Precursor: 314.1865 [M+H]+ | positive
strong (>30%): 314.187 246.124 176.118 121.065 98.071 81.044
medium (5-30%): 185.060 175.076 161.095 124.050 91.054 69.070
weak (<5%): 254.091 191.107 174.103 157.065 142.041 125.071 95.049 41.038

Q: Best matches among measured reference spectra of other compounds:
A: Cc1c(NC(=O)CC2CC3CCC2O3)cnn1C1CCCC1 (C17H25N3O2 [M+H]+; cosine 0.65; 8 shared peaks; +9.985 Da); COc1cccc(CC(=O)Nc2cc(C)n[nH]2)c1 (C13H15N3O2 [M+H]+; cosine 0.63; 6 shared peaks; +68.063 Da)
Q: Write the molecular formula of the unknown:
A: C18H23N3O2
Q: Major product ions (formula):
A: 176.118 C10H14N3+, 121.065 C8H9O+, 98.071 C4H8N3+
Q: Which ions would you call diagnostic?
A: 91.054 = benzyl/tropylium
Q: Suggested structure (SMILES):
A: COc1cccc(CC(=O)Nc2cnn(C3CCCC3)c2C)c1
Q: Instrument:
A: Orbitrap ID-X
Q: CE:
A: stepped or merged NCE 20/30/60
